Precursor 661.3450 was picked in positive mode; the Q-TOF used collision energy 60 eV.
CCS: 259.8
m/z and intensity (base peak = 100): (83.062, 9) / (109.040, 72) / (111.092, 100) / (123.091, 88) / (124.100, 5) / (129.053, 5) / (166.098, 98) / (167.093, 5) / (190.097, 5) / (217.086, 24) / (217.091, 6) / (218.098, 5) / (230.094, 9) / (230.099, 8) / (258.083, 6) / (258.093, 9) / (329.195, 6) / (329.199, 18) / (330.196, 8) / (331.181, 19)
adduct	[2M+H]+
neutral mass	330.1692
formula	C17H22N4O3
fragments	230.094 C12H12N3O2+, 190.097 C10H12N3O+, 123.091 C7H11N2+, 109.040 C5H5N2O+, 83.062 C4H7N2+
rdbe	9
groups	amide; benzene ring; pyrazole
smiles	CC(C)CNC(=O)COc1ccc(NC(=O)c2cnn(C)c2)cc1
